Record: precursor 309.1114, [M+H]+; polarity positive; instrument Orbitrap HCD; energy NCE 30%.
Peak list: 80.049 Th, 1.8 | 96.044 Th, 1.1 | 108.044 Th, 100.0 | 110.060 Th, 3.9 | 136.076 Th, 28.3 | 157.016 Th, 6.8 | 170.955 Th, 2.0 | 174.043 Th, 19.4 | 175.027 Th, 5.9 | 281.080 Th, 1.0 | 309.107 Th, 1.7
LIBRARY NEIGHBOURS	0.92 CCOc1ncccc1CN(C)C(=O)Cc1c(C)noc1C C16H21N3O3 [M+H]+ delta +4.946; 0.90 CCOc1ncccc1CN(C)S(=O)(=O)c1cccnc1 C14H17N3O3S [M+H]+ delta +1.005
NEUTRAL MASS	308.1040
FORMULA	C14H17ClN4O2
GROUPS	amide; pyridine; pyrazole; aryl chloride
SMILES	CCOc1ncccc1CNC(=O)c1nn(CC)cc1Cl
NAME	4-CHLORO-N-[(2-ETHOXYPYRIDIN-3-YL)METHYL]-1-ETHYL-1H-PYRAZOLE-3-CARBOXAMIDE
